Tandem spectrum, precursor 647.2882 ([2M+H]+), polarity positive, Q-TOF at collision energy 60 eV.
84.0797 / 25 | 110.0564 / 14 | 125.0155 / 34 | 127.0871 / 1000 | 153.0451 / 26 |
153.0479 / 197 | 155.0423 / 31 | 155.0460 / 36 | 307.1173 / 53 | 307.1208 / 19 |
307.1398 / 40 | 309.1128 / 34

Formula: C16H22ClN3O2. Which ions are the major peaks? 153.0479 C9H10Cl+; 127.0871 C6H11N2O+; 125.0155 C7H6Cl+. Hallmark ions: 125.0155 = chlorobenzyl, 84.0797 = tetrahydropyridinium (piperidine type). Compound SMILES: CC(Cc1ccccc1Cl)C(=O)NC1CCN(C(N)=O)CC1. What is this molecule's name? 4-[3-(2-chlorophenyl)-2-methylpropanamido]piperidine-1-carboxamide.
